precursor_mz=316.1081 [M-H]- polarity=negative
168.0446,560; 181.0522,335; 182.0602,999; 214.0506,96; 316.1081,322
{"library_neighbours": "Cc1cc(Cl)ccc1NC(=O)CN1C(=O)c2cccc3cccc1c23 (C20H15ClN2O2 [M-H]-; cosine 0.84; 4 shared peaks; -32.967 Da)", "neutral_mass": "317.1164", "formula": "C19H15N3O2", "precursor_ion": "C19H14N3O2-", "fragments": "182.0602 C12H8NO-, 181.0522 C12H7NO-, 168.0446 C11H6NO-", "groups": "amide, lactam, benzene ring, pyridine", "smiles": "O=C(CN1C(=O)c2cccc3cccc1c23)NCc1cccnc1", "name": "2-(2-oxobenzo[cd]indol-1(2H)-yl)-N-(3-pyridinylmethyl)acetamide", "instrument": "Orbitrap ID-X", "collision_energy": "30% (normalized)"}
